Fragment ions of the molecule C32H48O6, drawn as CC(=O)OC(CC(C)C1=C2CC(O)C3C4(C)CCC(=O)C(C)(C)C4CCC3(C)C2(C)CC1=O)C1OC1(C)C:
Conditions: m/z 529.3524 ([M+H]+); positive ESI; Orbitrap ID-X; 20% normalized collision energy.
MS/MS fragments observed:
529.3513 (100, C32H49O6+), 451.3203 (82, C30H43O3+), 469.3307 (53, C30H45O4+), 415.2842 (31, C26H39O4+), 511.3402 (10, C32H47O5+), 413.2680 (9, C26H37O4+), 433.3096 (8, C30H41O2+), 217.1585 (2, C15H21O+)
